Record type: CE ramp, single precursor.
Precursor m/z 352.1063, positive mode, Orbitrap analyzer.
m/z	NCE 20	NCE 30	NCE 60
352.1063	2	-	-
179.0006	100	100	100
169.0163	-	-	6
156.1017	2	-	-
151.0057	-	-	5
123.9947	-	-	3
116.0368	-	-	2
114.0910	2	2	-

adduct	[M+H]+
fragments	179.0006 C8H4ClN2O+
formula	C16H18ClN3O4
smiles	O=C(O)CCN(CC1CCCO1)C(=O)c1cnn2cccc(Cl)c12
